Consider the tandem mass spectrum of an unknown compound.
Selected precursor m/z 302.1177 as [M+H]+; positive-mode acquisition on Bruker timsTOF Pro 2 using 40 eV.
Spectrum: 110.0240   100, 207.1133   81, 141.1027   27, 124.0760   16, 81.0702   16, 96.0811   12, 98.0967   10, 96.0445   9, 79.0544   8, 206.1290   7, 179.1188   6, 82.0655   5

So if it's [M+H]+, the molecule itself is 302.1177 - 1.0073 = 301.1104 Da.
Accurate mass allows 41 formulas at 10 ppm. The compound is C12H19N3O4S (+2.6 ppm, 5 rings plus double bonds).
Fragment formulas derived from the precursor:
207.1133 C11H15N2O2+, loss of CH5NO2S
141.1027 C7H13N2O+, loss of C5H7NO3S
124.0760 C7H10NO+, loss of C5H10N2O3S
110.0240 C5H4NO2+, loss of C7H16N2O2S
98.0967 C6H12N+, loss of C6H8N2O4S
96.0811 C6H10N+, loss of C6H10N2O4S
81.0702 C6H9+, loss of C6H11N3O4S
Substructures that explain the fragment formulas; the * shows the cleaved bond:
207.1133 *CC1CCCCN1C(=O)c1cc(C)on1
141.1027 *NCC1CCCCN1C(*)=O
124.0760 *CC1CCCCN1C(*)=O
110.0240 *C(=O)c1cc(C)on1
The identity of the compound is C1(CNS(C)(=O)=O)CCCCN1C(=O)c1cc(C)on1, formula C12H19N3O4S.
